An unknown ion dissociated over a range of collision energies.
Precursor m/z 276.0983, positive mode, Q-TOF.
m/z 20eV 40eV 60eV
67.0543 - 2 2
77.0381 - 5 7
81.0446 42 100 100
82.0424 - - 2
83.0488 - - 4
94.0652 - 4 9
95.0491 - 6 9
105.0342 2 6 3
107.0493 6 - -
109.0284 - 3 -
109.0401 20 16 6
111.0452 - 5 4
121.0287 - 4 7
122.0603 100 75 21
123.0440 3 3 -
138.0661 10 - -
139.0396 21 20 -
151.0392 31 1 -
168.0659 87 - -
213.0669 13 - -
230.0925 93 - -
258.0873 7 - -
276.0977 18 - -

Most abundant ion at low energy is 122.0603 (C7H8NO+); at high energy it is 81.0446 (C4H5N2+).
- Precursor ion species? [M+H]+
- Major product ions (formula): 230.0925 C12H12N3O2+; 213.0669 C12H9N2O2+; 168.0659 C8H10NO3+; 151.0392 C8H7O3+; 139.0396 C7H7O3+; 138.0661 C6H8N3O+; 122.0603 C7H8NO+; 109.0401 C5H5N2O+
- What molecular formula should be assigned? C13H13N3O4
- Elucidated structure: O=C(O)C1c2ccoc2CCN1C(=O)Cc1ccn[nH]1
- Proposed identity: 5-[2-(1H-pyrazol-5-yl)acetyl]-4H,5H,6H,7H-furo[3,2-c]pyridine-4-carboxylic acid
